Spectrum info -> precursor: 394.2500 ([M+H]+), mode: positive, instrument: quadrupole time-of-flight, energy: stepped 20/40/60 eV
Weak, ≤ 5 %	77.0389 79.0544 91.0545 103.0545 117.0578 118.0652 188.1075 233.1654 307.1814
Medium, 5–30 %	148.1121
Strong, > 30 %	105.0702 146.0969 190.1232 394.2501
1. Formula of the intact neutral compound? C24H31N3O2
2. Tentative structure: CC(NCc1ccccc1CN1CCOCC1)C(=O)N1CCCc2ccccc21
3. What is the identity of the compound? 2-[({2-[(morpholin-4-yl)methyl]phenyl}methyl)amino]-1-(1,2,3,4-tetrahydroquinolin-1-yl)propan-1-one
